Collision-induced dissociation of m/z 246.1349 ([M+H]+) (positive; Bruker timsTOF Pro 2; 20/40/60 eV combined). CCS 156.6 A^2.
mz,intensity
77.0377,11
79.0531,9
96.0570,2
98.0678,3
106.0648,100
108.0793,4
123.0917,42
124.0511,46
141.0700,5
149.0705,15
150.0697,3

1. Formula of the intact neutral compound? C12H15N5O
2. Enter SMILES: c1ccc(C)c(CNC(=O)Nc2ccnn2C)n1
